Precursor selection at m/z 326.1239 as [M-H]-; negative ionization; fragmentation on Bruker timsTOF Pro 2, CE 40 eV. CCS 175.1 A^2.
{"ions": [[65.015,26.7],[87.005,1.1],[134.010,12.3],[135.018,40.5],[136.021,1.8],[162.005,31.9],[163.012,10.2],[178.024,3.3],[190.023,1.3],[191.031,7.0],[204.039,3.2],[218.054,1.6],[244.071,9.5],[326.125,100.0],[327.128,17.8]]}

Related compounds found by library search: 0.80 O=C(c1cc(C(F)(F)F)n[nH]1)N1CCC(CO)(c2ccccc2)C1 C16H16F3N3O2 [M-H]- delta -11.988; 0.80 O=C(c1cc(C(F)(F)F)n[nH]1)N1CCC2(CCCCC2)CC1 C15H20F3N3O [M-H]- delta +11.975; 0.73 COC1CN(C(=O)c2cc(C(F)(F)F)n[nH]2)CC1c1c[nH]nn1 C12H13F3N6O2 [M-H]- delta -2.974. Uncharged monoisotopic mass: 327.1307. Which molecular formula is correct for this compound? C14H16F3N5O. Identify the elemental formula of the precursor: C14H15F3N5O-. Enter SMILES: Cn1cc(C2CCCCN2C(=O)c2cc(C(F)(F)F)n[nH]2)cn1.
